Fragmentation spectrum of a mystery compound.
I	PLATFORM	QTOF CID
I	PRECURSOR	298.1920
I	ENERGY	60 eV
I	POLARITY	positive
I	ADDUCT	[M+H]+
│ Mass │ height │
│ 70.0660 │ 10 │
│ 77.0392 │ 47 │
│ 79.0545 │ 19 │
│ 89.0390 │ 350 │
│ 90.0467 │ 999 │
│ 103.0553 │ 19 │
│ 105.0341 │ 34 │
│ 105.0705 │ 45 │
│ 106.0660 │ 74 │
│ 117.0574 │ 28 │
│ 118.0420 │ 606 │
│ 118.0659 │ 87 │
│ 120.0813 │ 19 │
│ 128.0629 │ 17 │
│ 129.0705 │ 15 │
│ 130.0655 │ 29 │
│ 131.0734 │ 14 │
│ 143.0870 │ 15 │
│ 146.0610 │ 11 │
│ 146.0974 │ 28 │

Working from [M+H]+: M = 298.1920 - 1.0073 = 297.1847 Da.
We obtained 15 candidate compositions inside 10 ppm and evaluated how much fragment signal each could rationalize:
C15H24FN3O2 -1.8 ppm, 98%
C18H23N3O +2.1 ppm, 100%
C16H28NO2P -3.5 ppm, 97%
C11H20FN9 +7.2 ppm, 74%
C15H27N3OS -9.3 ppm, 96%
Tie-break: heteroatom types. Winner C18H23N3O (+2.1 ppm, RDBE 9); runner-up C15H24FN3O2 needs more element kinds.
So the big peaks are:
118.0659 C8H8N+, loss of C10H16N2O
106.0660 C7H8N+, loss of C11H16N2O
90.0467 C7H6+, loss of C11H18N3O
89.0390 C7H5+, loss of C11H19N3O
77.0392 C6H5+, loss of C12H19N3O; phenyl
The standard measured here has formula C18H23N3O and structure CC1(C)CN(C(=O)c2ccc(Cn3ccnc3)cc2)C1(C)C.
